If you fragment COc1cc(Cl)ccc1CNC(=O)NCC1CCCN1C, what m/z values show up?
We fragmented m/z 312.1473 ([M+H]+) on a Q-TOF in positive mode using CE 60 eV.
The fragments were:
| M/Z | norm. int. |
| :--- | :--- |
| 155.027 | 85 |
| 141.103 | 109 |
| 125.016 | 999 |
| 99.000 | 127 |
| 98.097 | 844 |
| 96.081 | 154 |
| 89.039 | 182 |
| 84.081 | 26 |
| 81.057 | 25 |
| 70.066 | 103 |
